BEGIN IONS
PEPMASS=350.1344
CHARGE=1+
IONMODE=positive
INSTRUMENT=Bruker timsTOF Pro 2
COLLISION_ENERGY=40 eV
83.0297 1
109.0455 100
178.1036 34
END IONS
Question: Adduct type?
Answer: [M+H]+
Question: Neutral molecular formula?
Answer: C17H20FN3O2S
Question: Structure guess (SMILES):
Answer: COCc1csc(NC(=O)C2CCCN2Cc2ccc(F)cc2)n1
